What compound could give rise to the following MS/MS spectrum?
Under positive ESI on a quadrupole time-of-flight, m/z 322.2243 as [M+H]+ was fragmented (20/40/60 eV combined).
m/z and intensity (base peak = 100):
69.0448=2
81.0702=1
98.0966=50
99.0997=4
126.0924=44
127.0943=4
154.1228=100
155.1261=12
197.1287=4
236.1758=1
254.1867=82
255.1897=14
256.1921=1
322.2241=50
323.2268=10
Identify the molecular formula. C16H27N5O2
In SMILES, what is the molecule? CC(Cn1ccnc1)NC(=O)NCCCN1CCCCCC1=O
